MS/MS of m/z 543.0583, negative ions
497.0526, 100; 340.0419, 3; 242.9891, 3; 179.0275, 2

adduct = [M+HCOO]-
candidate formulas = C28H10N4O6 (+0.1 ppm), C20H20ClFN4O4S2 (+0.5 ppm), C17H24Cl2F4N2O2S2 (+1.7 ppm), C27H21Cl2FO2S (-4.5 ppm), C23H12Cl2N10 (-4.5 ppm); 301 CHNOPSFCl formulas within 5 ppm
formula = C20H20ClFN4O4S2
fragments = 497.0526 C20H19ClFN4O4S2-
smiles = CCc1nc(-c2csc(S(=O)(=O)N3CCCC(C(=O)Nc4ccc(F)c(Cl)c4)C3)c2)no1
instrument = Orbitrap ID-X
collision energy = NCE 20%
